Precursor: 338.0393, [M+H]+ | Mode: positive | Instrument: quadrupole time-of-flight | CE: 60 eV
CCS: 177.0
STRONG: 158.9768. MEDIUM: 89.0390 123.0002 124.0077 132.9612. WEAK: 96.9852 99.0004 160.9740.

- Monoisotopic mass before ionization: 337.0306
- Major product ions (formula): 158.9768 C7H5Cl2+, 123.0002 C7H4Cl+, 89.0390 C7H5+
- Precursor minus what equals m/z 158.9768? C6H13NO3S
- Proposed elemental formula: C13H17Cl2NO3S
- Putative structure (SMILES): CCN(Cc1ccc(Cl)c(Cl)c1)C(=O)CCS(C)(=O)=O
